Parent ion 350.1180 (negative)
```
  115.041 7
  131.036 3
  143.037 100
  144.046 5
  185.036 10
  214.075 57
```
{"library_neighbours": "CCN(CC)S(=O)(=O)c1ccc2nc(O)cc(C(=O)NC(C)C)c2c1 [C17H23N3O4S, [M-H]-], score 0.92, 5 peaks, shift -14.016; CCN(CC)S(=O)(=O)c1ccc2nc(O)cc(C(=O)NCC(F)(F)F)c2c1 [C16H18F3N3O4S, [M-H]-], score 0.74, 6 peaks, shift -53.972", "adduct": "[M-H]-", "formula": "C16H21N3O4S", "fragments": "214.075 C12H10N2O2-, 185.036 C10H5N2O2-, 144.046 C9H6NO-", "smiles": "CCNC(=O)c1cc(O)nc2ccc(S(=O)(=O)N(CC)CC)cc12", "instrument": "Bruker timsTOF Pro 2", "collision_energy": "60 eV", "ccs": "192.0"}
